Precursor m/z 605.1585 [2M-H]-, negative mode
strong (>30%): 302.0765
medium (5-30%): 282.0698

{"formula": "C12H12F3N3O3", "groups": "amide, lactam, pyridine, trifluoromethyl", "smiles": "O=C(NC1CCN(CC(F)(F)F)C1=O)c1cncc(O)c1", "instrument": "Bruker timsTOF Pro 2", "collision_energy": "40 eV", "ccs": "218.9"}
